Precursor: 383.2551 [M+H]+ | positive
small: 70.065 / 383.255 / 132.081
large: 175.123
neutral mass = 382.2481
candidate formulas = C21H38N2S2 (+0.5 ppm), C21H30N6O (-0.7 ppm), C13H32ClFN10 (-1.5 ppm), C18H31FN6O2 (-3.7 ppm), C20H34F4O2 (-4.4 ppm); 19 CHNOPSFCl formulas within 5 ppm
formula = C21H30N6O
diagnostic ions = 70.065 = pyrrolinium (proline/pyrrolidine immonium)
smiles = c1cnn(C)c1C1CN(C(=O)CCN2CCN(c3ccccc3)CC2)CC1N
instrument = Orbitrap ID-X
collision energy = 30% (normalized)
